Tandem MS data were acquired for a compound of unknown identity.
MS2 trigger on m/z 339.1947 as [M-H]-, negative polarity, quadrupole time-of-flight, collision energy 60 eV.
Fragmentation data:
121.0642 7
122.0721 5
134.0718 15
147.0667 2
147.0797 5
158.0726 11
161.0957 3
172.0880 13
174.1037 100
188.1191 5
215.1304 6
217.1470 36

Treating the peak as [M-H]- leaves a neutral of 339.1947 + 1.0073 = 340.2020 Da.
Taking C18H24N6O from the 33 candidates at 10 ppm (+2.4 ppm error, RDBE 10).
Product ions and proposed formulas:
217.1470 C12H17N4-, loss of C6H6N2O
215.1304 C12H15N4-, loss of C6H8N2O
174.1037 C10H12N3-, loss of C8H11N3O
172.0880 C10H10N3-, loss of C8H13N3O
158.0726 C9H8N3-, loss of C9H15N3O
147.0797 C10H11O-, loss of C8H12N6
134.0718 C7H8N3-, loss of C11H15N3O
122.0721 C6H8N3-, loss of C12H15N3O
121.0642 C8H9O-, loss of C10H14N6
Portions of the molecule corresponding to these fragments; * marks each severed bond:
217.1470 *N1CC(c2nc(C3CC3)n[nH]2)C(C2CC2)C1
215.1304 *N1CC(c2nc(C3CC3)n[nH]2)C(C2CC2)C1
174.1037 *C(c1nc(C2CC2)n[nH]1)C(*)C1CC1
172.0880 *C(c1nc(C2CC2)n[nH]1)C(*)C1CC1
The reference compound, O=C(CCc1c[nH]cn1)N1CC(c2nc(C3CC3)n[nH]2)C(C2CC2)C1, has the formula C18H24N6O.
